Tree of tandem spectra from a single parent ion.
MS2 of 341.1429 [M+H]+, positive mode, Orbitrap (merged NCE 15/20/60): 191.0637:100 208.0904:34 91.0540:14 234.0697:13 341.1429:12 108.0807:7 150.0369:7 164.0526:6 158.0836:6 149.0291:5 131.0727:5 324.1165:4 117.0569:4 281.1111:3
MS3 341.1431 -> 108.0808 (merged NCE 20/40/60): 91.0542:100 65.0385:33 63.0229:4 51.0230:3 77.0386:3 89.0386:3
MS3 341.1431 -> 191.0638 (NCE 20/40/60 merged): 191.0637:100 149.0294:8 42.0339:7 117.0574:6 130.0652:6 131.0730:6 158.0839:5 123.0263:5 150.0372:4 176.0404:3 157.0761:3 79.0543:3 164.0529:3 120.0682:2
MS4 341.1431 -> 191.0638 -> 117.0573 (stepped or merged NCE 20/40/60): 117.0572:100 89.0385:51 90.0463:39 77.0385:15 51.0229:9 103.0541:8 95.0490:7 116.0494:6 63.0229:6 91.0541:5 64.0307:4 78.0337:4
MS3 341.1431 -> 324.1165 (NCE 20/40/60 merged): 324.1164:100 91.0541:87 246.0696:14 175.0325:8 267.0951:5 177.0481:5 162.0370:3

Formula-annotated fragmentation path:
C18H21N4OS+ -(C11H11N3OS)-> C7H10N+
C18H21N4OS+ -(C8H10N2O)-> C10H11N2S+ -(C2H4NS)-> C8H7N+
C18H21N4OS+ -(H3N)-> C18H18N3OS+
formula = C18H20N4OS
smiles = c1cccc(CNC(=O)NCCc2ccc(-c3cnn(C)c3)s2)c1
name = 1-benzyl-3-{2-[5-(1-methyl-1H-pyrazol-4-yl)thiophen-2-yl]ethyl}urea
